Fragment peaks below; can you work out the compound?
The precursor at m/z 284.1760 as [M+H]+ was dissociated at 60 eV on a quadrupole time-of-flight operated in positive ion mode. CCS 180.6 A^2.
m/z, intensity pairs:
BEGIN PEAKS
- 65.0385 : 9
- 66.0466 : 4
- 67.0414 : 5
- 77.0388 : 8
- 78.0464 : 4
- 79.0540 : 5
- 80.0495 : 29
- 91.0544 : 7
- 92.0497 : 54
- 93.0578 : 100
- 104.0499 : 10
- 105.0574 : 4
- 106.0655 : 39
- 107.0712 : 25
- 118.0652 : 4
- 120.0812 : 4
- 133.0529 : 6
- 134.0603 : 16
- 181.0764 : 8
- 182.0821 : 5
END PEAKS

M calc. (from [M+H]+): 284.1760 - 1.0073 = 283.1687 Da
Of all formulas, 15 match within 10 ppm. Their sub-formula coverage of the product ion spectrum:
C17H21N3O +0.9 ppm, 93%
C14H22FN3O2 -3.1 ppm, 89%
C15H26NO2P -4.9 ppm, 92%
C16H26ClNO -5.5 ppm, 81%
C10H18FN9 +6.4 ppm, 91%
Annotation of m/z 182.0821 as C12H10N2+ requires C17H21N3O; C15H26NO2P cannot supply it.
Consensus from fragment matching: C17H21N3O (+0.9 ppm error, RDBE 9).
The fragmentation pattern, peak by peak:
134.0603 C8H8NO+, loss of C9H14N2
107.0712 C7H9N+, loss of C10H13N2O
106.0655 C7H8N+, loss of C10H14N2O
104.0499 C7H6N+, loss of C10H16N2O
93.0578 C6H7N+, loss of C11H15N2O
92.0497 C6H6N+, loss of C11H16N2O
80.0495 C5H6N+, loss of C12H16N2O
Parts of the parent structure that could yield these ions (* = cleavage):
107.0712 *Nc1ccc(*)c(C)c1
106.0655 *Nc1ccc(*)c(C)c1
104.0499 *Nc1ccc(*)c(C)c1
93.0578 *Cc1ccncc1
Output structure Cc1cc(NCc2ccncc2)ccc1C(=O)NC(C)C, formula C17H21N3O.
